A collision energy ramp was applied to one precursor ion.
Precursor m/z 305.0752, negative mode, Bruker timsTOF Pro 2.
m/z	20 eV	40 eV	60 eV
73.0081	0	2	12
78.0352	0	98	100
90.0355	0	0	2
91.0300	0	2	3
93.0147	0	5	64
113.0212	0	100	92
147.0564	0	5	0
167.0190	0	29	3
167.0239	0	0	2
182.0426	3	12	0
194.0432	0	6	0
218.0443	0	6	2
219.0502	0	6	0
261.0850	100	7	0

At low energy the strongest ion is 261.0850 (C14H11F2N2O-), but at high energy 78.0352 (C5H4N-) outgrows it.
Selected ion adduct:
[M-H]-
What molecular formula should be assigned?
C15H12F2N2O3
Structural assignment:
CC(NC(=O)c1cccc(C(=O)O)n1)c1ccc(F)c(F)c1
